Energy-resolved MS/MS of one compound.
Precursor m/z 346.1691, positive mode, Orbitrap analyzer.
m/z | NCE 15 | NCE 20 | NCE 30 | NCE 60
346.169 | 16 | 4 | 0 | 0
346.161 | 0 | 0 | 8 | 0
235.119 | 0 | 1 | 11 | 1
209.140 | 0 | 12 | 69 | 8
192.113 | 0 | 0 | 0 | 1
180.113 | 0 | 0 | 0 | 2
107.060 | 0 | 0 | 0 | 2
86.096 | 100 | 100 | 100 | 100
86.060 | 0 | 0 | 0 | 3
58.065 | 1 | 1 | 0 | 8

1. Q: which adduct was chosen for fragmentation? [M+H]+
2. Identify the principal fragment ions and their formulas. 86.096 C5H12N+
3. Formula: C17H23N5OS
4. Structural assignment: CCC(Oc1ccccc1)c1nn2c(CN(CC)CC)nnc2s1
